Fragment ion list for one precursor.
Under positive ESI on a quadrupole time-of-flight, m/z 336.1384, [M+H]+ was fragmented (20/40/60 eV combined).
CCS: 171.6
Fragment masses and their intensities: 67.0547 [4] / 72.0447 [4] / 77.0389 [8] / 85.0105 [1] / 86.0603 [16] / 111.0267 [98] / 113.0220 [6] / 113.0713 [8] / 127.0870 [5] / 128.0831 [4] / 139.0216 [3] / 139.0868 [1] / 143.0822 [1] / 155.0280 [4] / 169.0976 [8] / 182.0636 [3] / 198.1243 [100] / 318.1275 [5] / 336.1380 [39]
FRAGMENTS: 198.1243 C9H16N3O2+; 169.0976 C8H13N2O2+; 113.0713 C5H9N2O+; 111.0267 C6H7S+; 86.0603 C4H8NO+
FORMULA: C16H21N3O3S
RDBE: 8
SMILES: CC(C)c1nnc(C2CN(C(=O)C(C)c3ccsc3)CCO2)o1
